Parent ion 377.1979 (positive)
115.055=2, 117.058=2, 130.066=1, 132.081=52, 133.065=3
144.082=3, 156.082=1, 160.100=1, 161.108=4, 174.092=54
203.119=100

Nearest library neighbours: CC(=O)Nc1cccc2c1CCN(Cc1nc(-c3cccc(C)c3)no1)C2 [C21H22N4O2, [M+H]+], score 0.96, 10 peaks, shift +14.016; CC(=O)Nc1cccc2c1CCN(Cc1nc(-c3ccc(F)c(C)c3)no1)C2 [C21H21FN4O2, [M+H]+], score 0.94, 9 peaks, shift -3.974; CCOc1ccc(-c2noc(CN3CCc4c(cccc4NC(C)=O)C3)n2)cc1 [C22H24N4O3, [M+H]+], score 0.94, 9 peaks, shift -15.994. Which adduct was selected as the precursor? [M+H]+. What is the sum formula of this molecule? C22H24N4O2. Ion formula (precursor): C22H25N4O2+. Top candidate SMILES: CCc1ccc(-c2noc(CN3CCc4c(cccc4NC(C)=O)C3)n2)cc1. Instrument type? Bruker timsTOF Pro 2. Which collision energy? 40 eV. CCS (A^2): 201.2.
